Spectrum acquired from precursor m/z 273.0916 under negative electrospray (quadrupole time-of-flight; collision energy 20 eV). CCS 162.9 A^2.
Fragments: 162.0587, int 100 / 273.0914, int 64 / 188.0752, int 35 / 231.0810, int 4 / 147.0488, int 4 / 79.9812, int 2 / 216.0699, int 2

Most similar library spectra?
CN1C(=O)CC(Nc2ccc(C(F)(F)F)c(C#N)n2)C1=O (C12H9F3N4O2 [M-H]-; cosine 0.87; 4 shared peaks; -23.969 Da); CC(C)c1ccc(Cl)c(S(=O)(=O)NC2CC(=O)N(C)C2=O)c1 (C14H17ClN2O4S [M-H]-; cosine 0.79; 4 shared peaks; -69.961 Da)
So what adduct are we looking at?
[M-H]-
Monoisotopic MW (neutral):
274.0987
What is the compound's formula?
C11H18N2O4S
Looking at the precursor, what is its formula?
C11H17N2O4S-
Which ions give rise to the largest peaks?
231.0810 C9H15N2O3S-, 188.0752 C8H14NO2S-, 162.0587 C6H12NO2S-, 147.0488 C6H11O2S-
Interpret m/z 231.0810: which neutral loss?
C2H2O
Functional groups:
imide, sulfonamide
Which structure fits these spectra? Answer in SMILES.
CN1C(=O)CC(NS(=O)(=O)CC2CCCC2)C1=O
Record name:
1-cyclopentyl-N-(1-methyl-2,5-dioxopyrrolidin-3-yl)methanesulfonamide
